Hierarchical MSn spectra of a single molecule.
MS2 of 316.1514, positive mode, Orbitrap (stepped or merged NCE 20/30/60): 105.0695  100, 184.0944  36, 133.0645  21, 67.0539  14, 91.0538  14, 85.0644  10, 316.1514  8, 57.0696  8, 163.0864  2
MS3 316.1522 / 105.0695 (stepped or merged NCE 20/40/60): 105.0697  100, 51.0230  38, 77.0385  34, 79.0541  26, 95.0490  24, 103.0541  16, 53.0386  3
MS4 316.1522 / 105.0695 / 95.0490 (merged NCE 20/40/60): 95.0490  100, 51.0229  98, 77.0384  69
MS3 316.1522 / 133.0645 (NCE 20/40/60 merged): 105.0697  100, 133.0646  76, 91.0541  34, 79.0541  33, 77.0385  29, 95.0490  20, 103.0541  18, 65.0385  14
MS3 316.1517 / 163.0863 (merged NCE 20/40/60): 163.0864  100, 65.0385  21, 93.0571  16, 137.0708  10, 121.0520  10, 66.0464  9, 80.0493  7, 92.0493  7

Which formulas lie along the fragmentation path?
C16H21F3NO2+, minus C8H12F3NO2 gives C8H9+
C16H21F3NO2+, minus C7H12F3NO gives C9H9O+
adduct: [M+H]+
formula: C16H20F3NO2
smiles: O=C(CCc1ccccc1)N(CC(F)(F)F)C1CCOCC1
